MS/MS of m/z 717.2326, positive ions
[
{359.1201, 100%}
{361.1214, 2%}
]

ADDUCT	[2M+H]+
FORMULA	C19H16F2N2O3
PRECURSOR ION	C38H33F4N4O6+
FRAGMENTS	359.1201 C19H17F2N2O3+
INSTRUMENT	Bruker timsTOF Pro 2
COLLISION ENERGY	20 eV
CCS	254.3
